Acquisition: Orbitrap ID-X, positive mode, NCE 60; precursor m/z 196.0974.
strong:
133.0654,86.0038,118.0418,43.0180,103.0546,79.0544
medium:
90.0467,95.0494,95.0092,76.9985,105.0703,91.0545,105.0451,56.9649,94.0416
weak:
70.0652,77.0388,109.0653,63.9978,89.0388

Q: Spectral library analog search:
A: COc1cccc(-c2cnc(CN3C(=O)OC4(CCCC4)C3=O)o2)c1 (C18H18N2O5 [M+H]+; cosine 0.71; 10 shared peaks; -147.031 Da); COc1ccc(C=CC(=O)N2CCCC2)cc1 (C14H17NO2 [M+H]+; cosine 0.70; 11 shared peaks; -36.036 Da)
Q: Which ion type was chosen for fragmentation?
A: [M+H]+
Q: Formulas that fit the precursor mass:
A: C7H14FNO4 (-2.9 ppm), C10H13NO3 (+3.0 ppm), C8H15F2NS (+4.1 ppm)
Q: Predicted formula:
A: C10H13NO3
Q: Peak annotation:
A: 133.0654 C9H9O+, 118.0418 C8H6O+, 105.0703 C8H9+, 103.0546 C8H7+, 95.0494 C6H7O+, 90.0467 C7H6+, 79.0544 C6H7+, 43.0180 C2H3O+
Q: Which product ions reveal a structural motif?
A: 77.0388 = phenyl
Q: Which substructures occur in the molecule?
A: carboxylic acid, methoxy, primary amine, benzene ring
Q: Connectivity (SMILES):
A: COc1ccc(C(C)(N)C(=O)O)cc1
